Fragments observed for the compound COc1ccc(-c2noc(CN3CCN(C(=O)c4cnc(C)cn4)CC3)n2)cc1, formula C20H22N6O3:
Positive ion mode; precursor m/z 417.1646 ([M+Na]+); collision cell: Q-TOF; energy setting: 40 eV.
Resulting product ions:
mz: 219.1247 | abundance: 1.00 | ion: C11H15N4O+
mz: 98.0841 | abundance: 0.51 | ion: C5H10N2+
mz: 164.0822 | abundance: 0.25 | ion: C8H10N3O+
mz: 97.0766 | abundance: 0.09 | ion: C5H9N2+
mz: 190.0986 | abundance: 0.05 | ion: C10H12N3O+
mz: 164.0754 | abundance: 0.05
mz: 241.1038 | abundance: 0.03
mz: 121.0374 | abundance: 0.02
Collision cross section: 195.6
